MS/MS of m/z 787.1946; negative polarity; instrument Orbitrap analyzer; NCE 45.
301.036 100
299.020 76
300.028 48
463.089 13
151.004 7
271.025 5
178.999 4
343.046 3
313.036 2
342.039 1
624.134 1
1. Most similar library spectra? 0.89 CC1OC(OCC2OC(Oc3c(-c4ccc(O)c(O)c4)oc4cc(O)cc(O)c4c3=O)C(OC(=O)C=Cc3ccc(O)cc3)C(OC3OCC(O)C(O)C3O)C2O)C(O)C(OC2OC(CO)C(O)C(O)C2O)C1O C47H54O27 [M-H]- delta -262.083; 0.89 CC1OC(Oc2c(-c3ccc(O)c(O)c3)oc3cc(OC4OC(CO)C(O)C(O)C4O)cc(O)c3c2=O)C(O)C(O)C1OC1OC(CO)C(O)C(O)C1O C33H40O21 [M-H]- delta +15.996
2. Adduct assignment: [M-H]-
3. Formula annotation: C33H40O22
4. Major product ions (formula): 301.036 C15H9O7-; 300.028 C15H8O7-; 299.020 C15H7O7-
5. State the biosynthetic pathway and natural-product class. Shikimates and Phenylpropanoids / Flavonoids / Flavonols
6. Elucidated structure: O=c1c(OC2OC(CO)C(O)C(O)C2O)c(-c2ccc(O)c(O)c2)oc2cc(OC3OC(COC4OC(CO)C(O)C(O)C4O)C(O)C(O)C3O)cc(O)c12
7. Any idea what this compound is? Quercetin 3-O-beta-D-glucose-7-O-beta-D-gentiobioside
8. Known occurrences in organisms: Gleditsia triacanthos
